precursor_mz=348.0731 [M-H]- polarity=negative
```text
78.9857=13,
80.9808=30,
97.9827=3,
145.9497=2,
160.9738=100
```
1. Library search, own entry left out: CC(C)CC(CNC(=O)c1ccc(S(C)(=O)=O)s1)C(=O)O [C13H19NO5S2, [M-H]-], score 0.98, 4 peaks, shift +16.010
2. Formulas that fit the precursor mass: C17H19NO3S2 (-0.7 ppm), C17H17ClFN3S (-3.4 ppm), C20H13ClFN3 (+6.2 ppm); 97 CHNOPSFCl formulas within 10 ppm
3. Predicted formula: C17H19NO3S2
4. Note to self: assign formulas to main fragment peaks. 160.9738 C5H5O2S2-; 80.9808 C4HS-; 78.9857 CH3O2S-
5. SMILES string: CS(=O)(=O)c1ccc(C(=O)NCCC2CCc3ccccc32)s1
6. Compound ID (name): N-[2-(2,3-dihydro-1H-inden-1-yl)ethyl]-5-methanesulfonylthiophene-2-carboxamide
7. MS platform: Bruker timsTOF Pro 2
8. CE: 40 eV
9. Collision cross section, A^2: 188.4
